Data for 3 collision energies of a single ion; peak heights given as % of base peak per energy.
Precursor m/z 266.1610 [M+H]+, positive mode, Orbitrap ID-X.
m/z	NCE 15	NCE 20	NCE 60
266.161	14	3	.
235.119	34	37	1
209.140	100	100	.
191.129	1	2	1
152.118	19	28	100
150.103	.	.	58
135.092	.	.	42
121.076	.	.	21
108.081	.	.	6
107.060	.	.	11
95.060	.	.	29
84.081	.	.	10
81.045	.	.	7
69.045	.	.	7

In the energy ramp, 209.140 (C10H17N4O+) starts as the base peak and 152.118 (C8H14N3+) ends as it.
{"formula": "C12H19N5O2", "smiles": "CNC(=O)NCC(=O)N1CCC(c2cnc[nH]2)CC1"}
